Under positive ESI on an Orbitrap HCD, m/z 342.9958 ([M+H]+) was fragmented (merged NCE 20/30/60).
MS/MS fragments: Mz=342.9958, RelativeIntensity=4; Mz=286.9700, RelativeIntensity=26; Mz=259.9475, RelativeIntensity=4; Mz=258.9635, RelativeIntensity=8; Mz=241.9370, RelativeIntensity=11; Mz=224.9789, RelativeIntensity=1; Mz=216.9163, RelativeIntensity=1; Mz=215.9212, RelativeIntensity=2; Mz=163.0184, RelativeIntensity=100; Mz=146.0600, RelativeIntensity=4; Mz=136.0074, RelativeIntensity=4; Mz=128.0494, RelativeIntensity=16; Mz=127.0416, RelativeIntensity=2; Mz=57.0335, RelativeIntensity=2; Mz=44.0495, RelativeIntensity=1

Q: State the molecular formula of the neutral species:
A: C12H12BrClN4O
Q: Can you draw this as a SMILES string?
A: CCC(=O)NCc1cn(-c2ccc(Br)cc2Cl)nn1
